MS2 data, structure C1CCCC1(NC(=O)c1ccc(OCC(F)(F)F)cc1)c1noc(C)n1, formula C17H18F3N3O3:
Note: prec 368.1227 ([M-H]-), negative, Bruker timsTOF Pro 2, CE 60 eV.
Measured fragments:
m/e = 83.0253,84.0220,92.0267,93.0341,118.0295,120.0214,150.0429,172.0407,174.0681,214.0851,225.0916,252.0775
norm. int. = 100.0,2.5,33.6,21.9,22.4,36.6,3.6,2.1,4.7,5.2,6.3,3.7
